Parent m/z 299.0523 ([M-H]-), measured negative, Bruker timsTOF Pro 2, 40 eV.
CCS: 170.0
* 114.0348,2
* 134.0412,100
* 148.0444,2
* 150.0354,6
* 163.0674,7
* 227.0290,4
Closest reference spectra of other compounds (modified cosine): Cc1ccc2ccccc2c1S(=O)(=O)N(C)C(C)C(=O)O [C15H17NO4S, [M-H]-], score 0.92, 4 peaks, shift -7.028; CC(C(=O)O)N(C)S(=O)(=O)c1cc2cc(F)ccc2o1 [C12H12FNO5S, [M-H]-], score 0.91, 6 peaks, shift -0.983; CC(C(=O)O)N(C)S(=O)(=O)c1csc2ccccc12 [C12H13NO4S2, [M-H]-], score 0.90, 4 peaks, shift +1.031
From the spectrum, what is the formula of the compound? C12H13FN2O4S
Elucidated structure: Cc1cc(F)cc(C#N)c1S(=O)(=O)N(C)C(C)C(=O)O
